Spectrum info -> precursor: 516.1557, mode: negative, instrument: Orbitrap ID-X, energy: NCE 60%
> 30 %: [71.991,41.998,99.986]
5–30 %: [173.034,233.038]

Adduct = [M-H]-
Neutral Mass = 517.1631
Candidate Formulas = C23H27N5O7S (-0.3 ppm), C15H26ClF6N7O4 (-1.8 ppm), C21H33Cl2N7S2 (+2.7 ppm), C17H28F4N7O3PS (-3.5 ppm), C28H24FN3O6 (-3.7 ppm); 215 CHNOPSFCl formulas within 5 ppm
Formula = C23H27N5O7S
Name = piperacillin
Smiles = C1(=O)C(=O)N(CC)CCN1C(=O)NC(C(=O)NC1C(=O)N2C1SC(C)(C)C2C(=O)O)c1ccccc1
